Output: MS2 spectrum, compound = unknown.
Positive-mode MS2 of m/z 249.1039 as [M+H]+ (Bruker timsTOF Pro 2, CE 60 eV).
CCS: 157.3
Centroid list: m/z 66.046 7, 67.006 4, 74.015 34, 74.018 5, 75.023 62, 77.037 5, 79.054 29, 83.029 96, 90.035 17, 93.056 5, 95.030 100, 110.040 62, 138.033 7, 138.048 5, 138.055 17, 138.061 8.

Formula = C13H13FN2O2
Smiles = CC(C)c1cc(C(=O)Nc2cccc(F)c2)no1
